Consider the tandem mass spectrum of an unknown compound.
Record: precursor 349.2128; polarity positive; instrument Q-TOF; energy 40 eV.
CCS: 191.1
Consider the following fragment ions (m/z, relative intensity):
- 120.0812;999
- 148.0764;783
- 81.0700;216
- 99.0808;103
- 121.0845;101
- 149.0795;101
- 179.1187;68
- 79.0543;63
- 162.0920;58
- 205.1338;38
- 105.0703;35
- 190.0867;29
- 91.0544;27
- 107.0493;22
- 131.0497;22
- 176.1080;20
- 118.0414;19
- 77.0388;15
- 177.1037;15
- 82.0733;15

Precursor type [M+H]+; M(neutral) = 349.2128 - 1.0073 = 348.2055 Da.
Of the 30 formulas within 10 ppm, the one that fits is C19H28N2O4 (+1.8 ppm, RDBE 7).
What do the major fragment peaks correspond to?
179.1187 C10H15N2O+, loss of C9H14O3
148.0764 C9H10NO+, loss of C10H19NO3
120.0812 C8H10N+, loss of C11H19NO4
99.0808 C6H11O+, loss of C13H18N2O3
81.0700 C6H9+, loss of C13H20N2O4
Structural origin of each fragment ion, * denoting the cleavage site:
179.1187 *N(C)Cc1ccc(C(=O)NC)cc1
148.0764 *Cc1ccc(C(=O)NC)cc1
120.0812 *c1ccc(CN(*)C)cc1
99.0808 *CC1CCCCO1
ID: CNC(=O)c1ccc(CN(C)C(=O)C(C)OCC2CCCCO2)cc1  FORMULA: C19H28N2O4
